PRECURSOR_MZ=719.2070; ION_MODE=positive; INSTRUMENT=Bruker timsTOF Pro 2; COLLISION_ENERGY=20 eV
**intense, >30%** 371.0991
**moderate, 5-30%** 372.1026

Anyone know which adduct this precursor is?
[2M+Na]+
What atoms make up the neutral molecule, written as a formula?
C15H16F4N2O3
